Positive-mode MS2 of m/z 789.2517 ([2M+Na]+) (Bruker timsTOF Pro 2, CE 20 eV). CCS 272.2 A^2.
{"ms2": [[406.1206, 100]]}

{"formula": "C20H21N3O3S"}
